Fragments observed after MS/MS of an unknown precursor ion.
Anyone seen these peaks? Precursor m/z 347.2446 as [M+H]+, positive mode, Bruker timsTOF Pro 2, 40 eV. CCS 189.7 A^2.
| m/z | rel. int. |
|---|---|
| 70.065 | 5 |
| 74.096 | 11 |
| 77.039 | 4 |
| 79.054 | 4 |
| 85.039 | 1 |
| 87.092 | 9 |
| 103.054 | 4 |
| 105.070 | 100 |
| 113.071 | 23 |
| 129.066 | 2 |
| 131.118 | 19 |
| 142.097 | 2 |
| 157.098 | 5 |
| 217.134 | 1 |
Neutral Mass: 346.2369
Fragments: 131.118 C6H15N2O+, 113.071 C5H9N2O+, 105.070 C8H9+, 87.092 C4H11N2+, 74.096 C4H12N+
Formula: C19H30N4O2
Rdbe: 7
Smiles: CCN(CC)C(=O)CNC(=O)NC1CCN(C(C)c2ccccc2)C1
